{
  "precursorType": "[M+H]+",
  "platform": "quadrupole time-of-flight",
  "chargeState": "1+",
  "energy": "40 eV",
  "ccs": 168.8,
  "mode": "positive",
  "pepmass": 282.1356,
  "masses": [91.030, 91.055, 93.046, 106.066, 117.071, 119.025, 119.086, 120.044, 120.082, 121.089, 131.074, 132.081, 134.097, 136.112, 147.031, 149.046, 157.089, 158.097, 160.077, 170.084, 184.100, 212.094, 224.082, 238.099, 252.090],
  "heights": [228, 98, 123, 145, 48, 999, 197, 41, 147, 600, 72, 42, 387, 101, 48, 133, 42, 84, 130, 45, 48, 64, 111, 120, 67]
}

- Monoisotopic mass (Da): 281.1277
- Deduce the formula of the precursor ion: C15H16N5O+
- Annotate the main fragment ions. 134.097 C9H12N+, 121.089 C8H11N+, 119.086 C9H11+
- Can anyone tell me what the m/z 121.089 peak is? C8H11N+
- Loss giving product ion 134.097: C6H4N4O
- Which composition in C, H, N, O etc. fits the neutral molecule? C15H15N5O
- Rings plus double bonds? 11
- What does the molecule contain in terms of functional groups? amide; benzene ring; pyridine
- Structure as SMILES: Cc1cc(C)c(NC(=O)c2cnc3[nH]nnc3c2)c(C)c1
